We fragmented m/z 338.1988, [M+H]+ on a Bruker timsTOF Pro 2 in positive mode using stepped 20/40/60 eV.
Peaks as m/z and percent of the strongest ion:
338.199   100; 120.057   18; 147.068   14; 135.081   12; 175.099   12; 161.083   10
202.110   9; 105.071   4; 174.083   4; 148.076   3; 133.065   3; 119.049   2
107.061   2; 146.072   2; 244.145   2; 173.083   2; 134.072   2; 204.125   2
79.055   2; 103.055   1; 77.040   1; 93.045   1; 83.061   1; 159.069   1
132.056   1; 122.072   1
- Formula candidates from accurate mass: C19H23N5O (+3.7 ppm), C15H28FNO6 (+4.3 ppm), C11H27N7O3S (+5.7 ppm); 21 CHNOPSFCl formulas within 10 ppm
- Composition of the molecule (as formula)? C19H23N5O
- 2D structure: COc1cccc(C(C)N2CCN(c3ccc4nccn4n3)CC2)c1
